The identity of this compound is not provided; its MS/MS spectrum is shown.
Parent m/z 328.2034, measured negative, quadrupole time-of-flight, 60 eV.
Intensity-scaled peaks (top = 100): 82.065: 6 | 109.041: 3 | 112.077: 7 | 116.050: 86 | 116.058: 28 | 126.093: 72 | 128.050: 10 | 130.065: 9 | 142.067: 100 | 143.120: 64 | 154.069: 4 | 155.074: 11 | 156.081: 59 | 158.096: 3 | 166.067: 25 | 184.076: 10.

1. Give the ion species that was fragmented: [M-H]-
2. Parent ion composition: C19H26N3O2-
3. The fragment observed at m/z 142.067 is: C10H8N-
4. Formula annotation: C19H27N3O2
5. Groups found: amide; benzene ring; indole
6. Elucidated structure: CNC(=O)C(CC(C)C)NC(=O)CCCc1c[nH]c2ccccc12
